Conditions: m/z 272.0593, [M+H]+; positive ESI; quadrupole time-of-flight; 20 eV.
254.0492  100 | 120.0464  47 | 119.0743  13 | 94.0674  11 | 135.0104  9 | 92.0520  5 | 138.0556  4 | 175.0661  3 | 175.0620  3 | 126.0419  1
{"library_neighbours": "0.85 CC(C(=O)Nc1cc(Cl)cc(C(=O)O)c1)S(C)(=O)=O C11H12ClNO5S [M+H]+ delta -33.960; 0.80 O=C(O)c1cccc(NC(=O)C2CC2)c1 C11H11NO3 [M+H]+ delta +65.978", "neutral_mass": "271.0514", "candidate_formulas": "C10H11FN3O3P (-0.7 ppm), C11H13NO5S (+2.1 ppm), C13H10N3O2P (+3.5 ppm), C8H11F2NO7 (+6.1 ppm), C12H14FNOS2 (+7.2 ppm); 31 CHNOPSFCl formulas within 10 ppm", "formula": "C11H13NO5S", "smiles": "CC(C(=O)Nc1cccc(C(=O)O)c1)S(C)(=O)=O"}
